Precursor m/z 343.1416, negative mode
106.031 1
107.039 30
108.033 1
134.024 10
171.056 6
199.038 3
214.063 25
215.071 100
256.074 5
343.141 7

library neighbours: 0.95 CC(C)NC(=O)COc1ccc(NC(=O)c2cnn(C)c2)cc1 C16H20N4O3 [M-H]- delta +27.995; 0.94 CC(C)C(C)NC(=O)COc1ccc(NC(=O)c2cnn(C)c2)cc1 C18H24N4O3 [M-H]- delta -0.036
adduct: [M-H]-
formula: C17H20N4O4
fragments: 256.074 C13H10N3O3-, 214.063 C11H8N3O2-, 171.056 C10H7N2O-, 134.024 C7H4NO2-
rdbe: 10
groups: amide, benzene ring, morpholine, pyrazole
name: 1-methyl-N-{4-[2-(morpholin-4-yl)-2-oxoethoxy]phenyl}-1H-pyrazole-4-carboxamide
smiles: Cn1cc(C(=O)Nc2ccc(OCC(=O)N3CCOCC3)cc2)cn1
instrument: Bruker timsTOF Pro 2
collision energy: 20/40/60 eV combined
ccs: 192.9
